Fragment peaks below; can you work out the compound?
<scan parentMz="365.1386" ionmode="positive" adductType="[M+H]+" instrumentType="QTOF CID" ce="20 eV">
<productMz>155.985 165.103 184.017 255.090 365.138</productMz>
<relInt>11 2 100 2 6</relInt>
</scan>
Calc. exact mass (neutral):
364.1302
Calculated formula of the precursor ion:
C17H22ClN4O3+
Ion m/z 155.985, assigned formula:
C6H3ClNO2+
The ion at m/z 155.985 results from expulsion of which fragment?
C11H19N3O
Give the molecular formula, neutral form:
C17H21ClN4O3
Proposed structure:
CCOc1ncc(C(=O)NC(c2nc(C3CC3)no2)C(C)C)cc1Cl
What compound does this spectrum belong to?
5-chloro-N-[1-(3-cyclopropyl-1,2,4-oxadiazol-5-yl)-2-methylpropyl]-6-ethoxypyridine-3-carboxamide
